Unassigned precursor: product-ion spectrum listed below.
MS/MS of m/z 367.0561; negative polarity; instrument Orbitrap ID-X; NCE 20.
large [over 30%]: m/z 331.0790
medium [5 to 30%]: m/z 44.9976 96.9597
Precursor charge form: [M+Cl]-. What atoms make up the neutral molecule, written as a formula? C13H20N2O4S2. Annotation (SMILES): Cc1cc(S(N)(=O)=O)sc1C(=O)N(C)CC1CCCOC1.
